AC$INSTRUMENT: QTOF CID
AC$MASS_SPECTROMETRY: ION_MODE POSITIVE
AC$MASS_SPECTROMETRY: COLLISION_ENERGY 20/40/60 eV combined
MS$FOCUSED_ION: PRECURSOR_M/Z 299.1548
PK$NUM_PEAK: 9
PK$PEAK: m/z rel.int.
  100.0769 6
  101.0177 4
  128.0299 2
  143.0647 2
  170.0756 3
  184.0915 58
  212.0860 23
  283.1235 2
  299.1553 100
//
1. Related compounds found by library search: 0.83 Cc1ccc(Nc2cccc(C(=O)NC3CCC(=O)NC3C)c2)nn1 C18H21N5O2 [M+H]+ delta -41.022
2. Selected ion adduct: [M+H]+
3. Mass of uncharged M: 298.1463
4. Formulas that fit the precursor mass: C13H22N4O2S (+3.9 ppm), C10H20F2N4O4 (+7.6 ppm), C17H24ClFO (-8.2 ppm), C15H23ClN2O2 (+9.1 ppm), C12H21F3N2O3 (-9.7 ppm); 29 CHNOPSFCl formulas within 10 ppm
5. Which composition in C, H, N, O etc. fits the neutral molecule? C13H22N4O2S
6. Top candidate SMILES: CN(CC(=O)N1CCOCC1)c1nc(C(C)(C)C)ns1
